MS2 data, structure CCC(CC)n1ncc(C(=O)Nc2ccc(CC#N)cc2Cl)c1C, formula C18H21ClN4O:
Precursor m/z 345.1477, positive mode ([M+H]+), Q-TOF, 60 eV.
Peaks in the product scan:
intense: 109.0405,140.0267. moderate: 83.0618,127.0189,138.0111,165.0211,189.0219,190.0057.
Collision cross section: 182.6
